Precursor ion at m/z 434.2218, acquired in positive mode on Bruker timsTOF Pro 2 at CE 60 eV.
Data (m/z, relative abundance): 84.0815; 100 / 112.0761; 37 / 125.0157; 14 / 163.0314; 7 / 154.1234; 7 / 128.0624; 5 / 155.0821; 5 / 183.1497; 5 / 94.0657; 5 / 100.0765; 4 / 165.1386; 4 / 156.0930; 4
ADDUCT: [M+H]+
FORMULA: C23H32ClN3O3
SMILES: O=C(NCC1CC1)C1CCCN(C(=O)NCC2(c3cccc(Cl)c3)CCOCC2)C1
